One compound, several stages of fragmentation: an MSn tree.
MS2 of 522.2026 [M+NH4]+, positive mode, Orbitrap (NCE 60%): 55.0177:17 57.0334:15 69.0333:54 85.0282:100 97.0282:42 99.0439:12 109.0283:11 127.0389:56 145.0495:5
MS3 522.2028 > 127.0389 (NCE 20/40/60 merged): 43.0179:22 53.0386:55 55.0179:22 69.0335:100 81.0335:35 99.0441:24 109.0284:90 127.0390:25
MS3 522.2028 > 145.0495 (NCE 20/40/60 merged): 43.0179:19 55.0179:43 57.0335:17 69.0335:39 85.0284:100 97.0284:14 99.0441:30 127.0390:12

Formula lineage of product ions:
C18H36NO16+ -(C12H29NO13)-> C6H7O3+
C18H36NO16+ -(C12H27NO12)-> C6H9O4+
What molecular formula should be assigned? C18H32O16. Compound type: Organic oxygen compounds > Organooxygen compounds > Carbohydrates and carbohydrate conjugates. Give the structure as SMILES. OCC1OC(OC2C(O)C(CO)OC2(CO)OC2OC(CO)C(O)C(O)C2O)C(O)C(O)C1O. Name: Melezitose.
